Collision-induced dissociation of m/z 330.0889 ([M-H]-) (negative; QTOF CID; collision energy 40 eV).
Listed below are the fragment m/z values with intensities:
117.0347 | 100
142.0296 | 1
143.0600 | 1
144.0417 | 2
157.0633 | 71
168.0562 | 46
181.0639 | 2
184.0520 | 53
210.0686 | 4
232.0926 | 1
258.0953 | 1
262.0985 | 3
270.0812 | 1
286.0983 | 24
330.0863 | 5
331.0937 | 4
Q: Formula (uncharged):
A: C19H13N3O3
Q: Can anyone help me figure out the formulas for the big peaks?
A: 184.0520 C10H6N3O-; 168.0562 C10H6N3-; 117.0347 C8H5O-
Q: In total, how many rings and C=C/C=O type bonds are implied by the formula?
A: 15
Q: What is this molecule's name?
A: N-[4-(1H-imidazol-2-yl)phenyl]-2-oxo-2H-chromene-3-carboxamide
Q: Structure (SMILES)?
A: C(=O)(Nc1ccc(-c2ncc[nH]2)cc1)c1cc2ccccc2oc1=O
